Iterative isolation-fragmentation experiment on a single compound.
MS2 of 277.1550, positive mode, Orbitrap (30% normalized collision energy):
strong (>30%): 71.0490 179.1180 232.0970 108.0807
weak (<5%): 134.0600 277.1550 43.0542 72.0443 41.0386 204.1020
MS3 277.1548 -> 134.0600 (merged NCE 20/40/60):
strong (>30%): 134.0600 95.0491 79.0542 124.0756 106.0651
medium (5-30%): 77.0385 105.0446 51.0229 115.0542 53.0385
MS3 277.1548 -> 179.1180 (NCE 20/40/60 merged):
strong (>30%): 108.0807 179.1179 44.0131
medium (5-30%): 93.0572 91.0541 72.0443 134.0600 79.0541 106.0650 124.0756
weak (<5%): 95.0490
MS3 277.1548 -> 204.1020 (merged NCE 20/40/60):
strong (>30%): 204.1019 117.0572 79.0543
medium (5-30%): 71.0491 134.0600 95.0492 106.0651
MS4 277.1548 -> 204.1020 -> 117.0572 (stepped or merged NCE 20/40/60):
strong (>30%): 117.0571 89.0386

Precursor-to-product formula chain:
C15H21N2O3+ -(C7H13NO2)-> C8H8NO+
C15H21N2O3+ -(C5H6O2)-> C10H15N2O+
C15H21N2O3+ -(C3H7NO)-> C12H14NO2+ -(C4H7O2)-> C8H7N+
Question: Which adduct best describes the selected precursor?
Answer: [M+H]+
Question: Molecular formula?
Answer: C15H20N2O3
Question: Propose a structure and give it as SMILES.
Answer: CCNC(=O)c1ccc(C)c(NC(=O)C2CCCO2)c1
